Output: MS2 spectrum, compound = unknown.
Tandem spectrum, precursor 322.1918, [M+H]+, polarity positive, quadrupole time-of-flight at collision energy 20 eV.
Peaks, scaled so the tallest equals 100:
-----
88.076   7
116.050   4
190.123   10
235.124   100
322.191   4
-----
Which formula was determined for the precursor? C20H24N3O+. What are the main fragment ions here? 235.124 C16H15N2+, 190.123 C12H16NO+, 116.050 C8H6N+, 88.076 C4H10NO+. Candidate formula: C20H23N3O. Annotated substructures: secondary amine; tertiary amine; nitrile; benzene ring; morpholine. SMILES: N#Cc1cccc(CNCC(c2ccccc2)N2CCOCC2)c1.
